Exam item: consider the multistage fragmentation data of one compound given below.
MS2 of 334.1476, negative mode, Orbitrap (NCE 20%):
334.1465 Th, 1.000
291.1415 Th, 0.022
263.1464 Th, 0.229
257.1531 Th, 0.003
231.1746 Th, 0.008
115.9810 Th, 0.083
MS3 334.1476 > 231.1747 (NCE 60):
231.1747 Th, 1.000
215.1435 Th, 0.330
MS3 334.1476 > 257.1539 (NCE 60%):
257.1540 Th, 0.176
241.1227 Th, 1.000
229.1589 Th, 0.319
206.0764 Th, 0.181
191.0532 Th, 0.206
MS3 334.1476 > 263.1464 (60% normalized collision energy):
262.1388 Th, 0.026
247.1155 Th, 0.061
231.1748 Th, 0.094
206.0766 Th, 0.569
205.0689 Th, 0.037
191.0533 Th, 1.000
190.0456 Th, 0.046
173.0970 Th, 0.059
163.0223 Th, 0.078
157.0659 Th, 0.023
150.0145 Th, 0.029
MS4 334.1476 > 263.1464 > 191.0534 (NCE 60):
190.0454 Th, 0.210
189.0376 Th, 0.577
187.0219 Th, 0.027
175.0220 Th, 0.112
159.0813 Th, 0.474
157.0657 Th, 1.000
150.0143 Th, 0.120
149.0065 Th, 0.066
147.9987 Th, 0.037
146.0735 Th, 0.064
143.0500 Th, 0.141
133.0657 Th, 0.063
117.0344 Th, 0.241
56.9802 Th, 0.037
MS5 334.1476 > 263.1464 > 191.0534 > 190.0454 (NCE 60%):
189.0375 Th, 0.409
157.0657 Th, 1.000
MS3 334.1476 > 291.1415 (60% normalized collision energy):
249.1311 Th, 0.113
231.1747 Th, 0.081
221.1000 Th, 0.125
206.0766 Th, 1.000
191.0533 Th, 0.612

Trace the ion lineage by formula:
C18H24NO3S- -(C2HNO2S)-> C16H23O-
C18H24NO3S- -(CH3NOS)-> C17H21O2-
C18H24NO3S- -(C2HNO2)-> C16H23OS-
C18H24NO3S- -(CHNO)-> C17H23O2S-
Adduct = [M-H]-
Formula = C18H25NO3S
Smiles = CC(C)(C)c1cc(CC2SC(=O)NC2=O)cc(C(C)(C)C)c1O
